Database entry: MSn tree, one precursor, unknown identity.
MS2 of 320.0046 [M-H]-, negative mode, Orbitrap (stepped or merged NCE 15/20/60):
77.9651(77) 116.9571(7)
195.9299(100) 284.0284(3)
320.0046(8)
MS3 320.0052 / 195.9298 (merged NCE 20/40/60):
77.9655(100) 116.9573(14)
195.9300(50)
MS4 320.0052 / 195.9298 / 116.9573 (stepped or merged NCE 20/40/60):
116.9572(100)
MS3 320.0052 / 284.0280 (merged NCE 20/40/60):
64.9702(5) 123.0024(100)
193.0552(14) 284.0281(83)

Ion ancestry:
C9H11ClN5O2S2-, minus C5H8N4 gives C4H3ClNO2S2-, minus HNO2S gives C4H2ClS-
C9H11ClN5O2S2-, minus ClH gives C9H10N5O2S2-
{"formula": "C9H12ClN5O2S2", "smiles": "CN(C)c1n[nH]c(CNS(=O)(=O)c2sccc2Cl)n1"}
